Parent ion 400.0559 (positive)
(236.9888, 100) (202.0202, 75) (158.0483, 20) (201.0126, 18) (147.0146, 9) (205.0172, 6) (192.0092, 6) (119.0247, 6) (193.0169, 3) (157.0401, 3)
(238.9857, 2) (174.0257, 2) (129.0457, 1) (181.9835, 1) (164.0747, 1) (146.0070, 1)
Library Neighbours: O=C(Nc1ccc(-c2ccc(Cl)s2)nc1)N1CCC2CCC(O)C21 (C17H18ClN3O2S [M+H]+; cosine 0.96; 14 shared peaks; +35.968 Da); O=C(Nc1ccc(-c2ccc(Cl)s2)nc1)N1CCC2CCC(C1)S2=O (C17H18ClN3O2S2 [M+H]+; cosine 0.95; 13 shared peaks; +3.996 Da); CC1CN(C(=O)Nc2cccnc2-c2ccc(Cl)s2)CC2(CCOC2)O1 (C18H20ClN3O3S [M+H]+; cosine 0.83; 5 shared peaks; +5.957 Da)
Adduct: [M+H]+
Candidate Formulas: C16H18ClN3O3S2 (+2.0 ppm), C12H11F2N9OS2 (-2.5 ppm), C11H24ClFNO5PS2 (-5.0 ppm), C10H23Cl2N3O5S2 (+7.5 ppm), C15H15FN3O5PS (+8.1 ppm); 220 CHNOPSFCl formulas within 10 ppm
Formula: C16H18ClN3O3S2
Fragments: 236.9888 C10H6ClN2OS+, 201.0126 C10H5N2OS+, 119.0247 C6H3N2O+
Smiles: O=S(C)(=O)CC1CCN(C(=O)Nc2ccc(-c3ccc(Cl)s3)nc2)C1
Name: N-[6-(5-chlorothiophen-2-yl)pyridin-3-yl]-3-(methanesulfonylmethyl)pyrrolidine-1-carboxamide
Instrument: Bruker timsTOF Pro 2
Collision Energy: 60 eV
Ccs: 195.7
